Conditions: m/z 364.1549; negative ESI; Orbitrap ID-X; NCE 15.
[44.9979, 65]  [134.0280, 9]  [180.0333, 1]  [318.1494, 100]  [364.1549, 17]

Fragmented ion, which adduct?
[M+HCOO]-
What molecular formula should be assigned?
C13H25N3O4S
Annotated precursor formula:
C14H26N3O6S-
Functional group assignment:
sulfone, tertiary amine, urea, morpholine
Candidate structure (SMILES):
C1COCC(C)(C)N1CCNC(=O)N1CCS(=O)(=O)CC1
